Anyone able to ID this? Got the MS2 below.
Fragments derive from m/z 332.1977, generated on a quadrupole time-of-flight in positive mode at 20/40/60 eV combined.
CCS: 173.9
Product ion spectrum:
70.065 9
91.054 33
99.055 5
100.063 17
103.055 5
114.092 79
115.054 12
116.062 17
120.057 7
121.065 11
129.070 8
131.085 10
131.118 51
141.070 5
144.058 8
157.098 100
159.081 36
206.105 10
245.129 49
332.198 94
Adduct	[M+H]+
Formula	C18H25N3O3
Smiles	C#CCOc1ccc(CCNC(=O)NCCN2CCOCC2)cc1
